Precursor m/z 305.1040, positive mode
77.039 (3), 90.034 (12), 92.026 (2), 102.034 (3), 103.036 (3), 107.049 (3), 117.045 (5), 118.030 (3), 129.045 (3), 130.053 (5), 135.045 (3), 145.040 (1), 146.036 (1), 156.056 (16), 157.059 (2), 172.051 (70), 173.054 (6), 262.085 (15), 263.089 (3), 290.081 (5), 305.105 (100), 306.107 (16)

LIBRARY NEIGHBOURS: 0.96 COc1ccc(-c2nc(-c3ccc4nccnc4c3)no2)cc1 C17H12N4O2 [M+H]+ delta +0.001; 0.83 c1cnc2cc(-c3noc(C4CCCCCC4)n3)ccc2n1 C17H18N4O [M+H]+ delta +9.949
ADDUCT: [M+H]+
NEUTRAL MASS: 304.0960
CANDIDATE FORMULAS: C17H12N4O2 (+2.3 ppm), C9H16N6O4S (+4.4 ppm), C14H22ClO3P (-9.2 ppm); 52 CHNOPSFCl formulas within 10 ppm
FORMULA: C17H12N4O2
FRAGMENTS: 290.081 C16H10N4O2+; 130.053 C8H6N2+; 117.045 C7H5N2+; 107.049 C7H7O+
DIAGNOSTIC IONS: 77.039 = phenyl
SMILES: COc1cccc(-c2nc(-c3ccc4nccnc4c3)no2)c1
NAME: 6-[5-(3-methoxyphenyl)-1,2,4-oxadiazol-3-yl]quinoxaline
INSTRUMENT: Bruker timsTOF Pro 2
COLLISION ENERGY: stepped 20/40/60 eV
CCS: 177.3
